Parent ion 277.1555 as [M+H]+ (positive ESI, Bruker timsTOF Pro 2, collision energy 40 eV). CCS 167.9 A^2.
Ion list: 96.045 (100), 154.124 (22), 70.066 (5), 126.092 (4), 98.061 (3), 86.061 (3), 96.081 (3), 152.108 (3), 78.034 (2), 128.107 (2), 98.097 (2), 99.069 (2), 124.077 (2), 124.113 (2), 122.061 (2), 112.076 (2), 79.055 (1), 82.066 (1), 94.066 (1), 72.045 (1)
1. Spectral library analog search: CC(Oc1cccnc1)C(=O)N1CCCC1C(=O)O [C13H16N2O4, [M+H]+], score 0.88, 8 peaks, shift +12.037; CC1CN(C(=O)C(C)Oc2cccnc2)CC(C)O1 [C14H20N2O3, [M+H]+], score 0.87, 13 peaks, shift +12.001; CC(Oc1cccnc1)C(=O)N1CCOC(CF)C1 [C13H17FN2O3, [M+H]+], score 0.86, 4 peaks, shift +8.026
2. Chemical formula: C15H20N2O3
3. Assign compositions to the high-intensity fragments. 154.124 C9H16NO+; 96.045 C5H6NO+; 70.066 C4H8N+
4. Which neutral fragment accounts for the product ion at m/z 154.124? C6H5NO2
5. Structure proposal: CC(Oc1cccnc1)C(=O)N1CCOCC1C1CC1
